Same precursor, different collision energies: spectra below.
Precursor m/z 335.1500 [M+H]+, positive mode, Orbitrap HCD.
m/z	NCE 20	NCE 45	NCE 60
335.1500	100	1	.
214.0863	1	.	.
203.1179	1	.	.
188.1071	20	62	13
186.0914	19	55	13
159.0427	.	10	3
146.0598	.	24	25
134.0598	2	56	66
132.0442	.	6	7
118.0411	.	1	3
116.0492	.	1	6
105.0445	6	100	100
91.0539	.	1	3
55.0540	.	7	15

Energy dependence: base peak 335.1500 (C19H19N4O2+) at low CE -> 105.0445 (C6H5N2+) at high CE.
- Determine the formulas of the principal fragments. 188.1071 C12H14NO+, 186.0914 C12H12NO+, 146.0598 C9H8NO+, 134.0598 C8H8NO+, 105.0445 C6H5N2+, 55.0540 C4H7+
- Elemental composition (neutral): C19H18N4O2
- Annotated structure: C1(=O)c2ccccc2CN1C(c1nc(-c2cccnc2)no1)C(C)C
